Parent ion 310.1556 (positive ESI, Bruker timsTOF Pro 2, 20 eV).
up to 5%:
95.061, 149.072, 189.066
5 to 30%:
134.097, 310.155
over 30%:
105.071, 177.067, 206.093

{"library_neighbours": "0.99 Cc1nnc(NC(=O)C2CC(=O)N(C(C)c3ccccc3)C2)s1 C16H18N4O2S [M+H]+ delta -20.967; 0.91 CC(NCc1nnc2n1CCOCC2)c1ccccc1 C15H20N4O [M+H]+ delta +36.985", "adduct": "[M+H]+", "formula": "C18H19N3O2", "precursor_ion": "C18H20N3O2+", "fragments": "206.093 C10H12N3O2+; 189.066 C10H9N2O2+; 177.067 C9H9N2O2+; 149.072 C8H9N2O+; 134.097 C9H12N+; 105.071 C8H9+; 95.061 C5H7N2+", "groups": "amide; lactam; benzene ring; pyridine", "smiles": "C1(=O)CC(C(=O)Nc2ccccn2)CN1C(C)c1ccccc1"}
